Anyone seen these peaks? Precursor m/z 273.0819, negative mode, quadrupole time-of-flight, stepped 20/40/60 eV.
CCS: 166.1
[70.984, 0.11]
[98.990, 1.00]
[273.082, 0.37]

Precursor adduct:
[M-H]-
Neutral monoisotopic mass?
274.0888
What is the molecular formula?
C13H14N4OS
Enter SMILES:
O=C(NC1CC1)c1ccc(CSc2nnc[nH]2)cc1
